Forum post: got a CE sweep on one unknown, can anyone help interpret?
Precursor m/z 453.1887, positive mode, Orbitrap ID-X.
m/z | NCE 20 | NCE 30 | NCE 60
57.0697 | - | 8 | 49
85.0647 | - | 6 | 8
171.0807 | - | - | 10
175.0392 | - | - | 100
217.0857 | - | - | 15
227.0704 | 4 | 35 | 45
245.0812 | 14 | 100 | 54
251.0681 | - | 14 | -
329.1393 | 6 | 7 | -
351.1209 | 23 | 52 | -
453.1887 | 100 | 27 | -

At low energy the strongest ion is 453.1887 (C24H30NaO7+), but at high energy 175.0392 (C10H7O3+) outgrows it.
1. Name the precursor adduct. [M+Na]+
2. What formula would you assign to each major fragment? 351.1209 C19H20NaO5+; 251.0681 C14H12NaO3+; 245.0812 C14H13O4+; 227.0704 C14H11O3+; 217.0857 C13H13O3+; 175.0392 C10H7O3+; 57.0697 C4H9+
3. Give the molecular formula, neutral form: C24H30O7
4. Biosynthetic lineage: Shikimates and Phenylpropanoids > Coumarins > Pyranocoumarins
5. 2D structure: CC(C)CC(=O)OC1c2c(ccc3ccc(=O)oc23)OC(C)(C)C1OC(=O)CC(C)C
